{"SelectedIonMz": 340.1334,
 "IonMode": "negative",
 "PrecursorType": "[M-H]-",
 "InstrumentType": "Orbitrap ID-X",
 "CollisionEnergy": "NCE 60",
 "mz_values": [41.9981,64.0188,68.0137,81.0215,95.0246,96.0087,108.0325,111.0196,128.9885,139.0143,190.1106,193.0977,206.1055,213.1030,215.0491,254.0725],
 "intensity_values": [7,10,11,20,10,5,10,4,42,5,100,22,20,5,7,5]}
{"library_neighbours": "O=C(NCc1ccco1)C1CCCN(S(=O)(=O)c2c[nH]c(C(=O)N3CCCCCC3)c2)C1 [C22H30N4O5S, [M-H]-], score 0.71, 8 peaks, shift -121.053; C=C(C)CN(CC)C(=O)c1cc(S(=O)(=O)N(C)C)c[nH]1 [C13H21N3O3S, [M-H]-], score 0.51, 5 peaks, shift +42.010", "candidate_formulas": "C13H25F2N3OS2 (-0.1 ppm), C15H23N3O4S (-0.7 ppm), C9H24N7O3PS (+2.3 ppm); 27 CHNOPSFCl formulas within 5 ppm", "formula": "C15H23N3O4S", "fragments": "190.1106 C11H14N2O-, 128.9885 C4H3NO2S-, 108.0325 C5H4N2O-, 81.0215 C4H3NO-, 68.0137 C3H2NO-", "diagnostic_ions": "41.9981 = cyanate", "rdbe": "6", "smiles": "O=C(NC1CCCCC1)c1cc(S(=O)(=O)N2CCOCC2)c[nH]1"}
